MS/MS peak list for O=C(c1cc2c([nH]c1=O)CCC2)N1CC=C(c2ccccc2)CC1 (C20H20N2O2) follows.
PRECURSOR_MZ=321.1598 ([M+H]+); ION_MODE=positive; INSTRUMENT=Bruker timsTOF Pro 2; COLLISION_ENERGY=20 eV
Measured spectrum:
major, > 30 %: m/z 143.086	162.055	191.082
moderate, 5–30 %: m/z 128.062	179.082	321.160
